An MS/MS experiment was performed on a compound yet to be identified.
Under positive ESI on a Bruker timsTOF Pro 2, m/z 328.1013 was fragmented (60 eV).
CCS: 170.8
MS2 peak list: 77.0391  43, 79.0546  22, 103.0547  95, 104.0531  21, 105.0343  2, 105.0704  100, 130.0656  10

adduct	[M+H]+
formula	C18H17NO3S
smiles	Cc1cccc(CS(=O)(=O)Cc2coc(-c3ccccc3)n2)c1
name	4-{[(3-methylphenyl)methanesulfonyl]methyl}-2-phenyl-1,3-oxazole
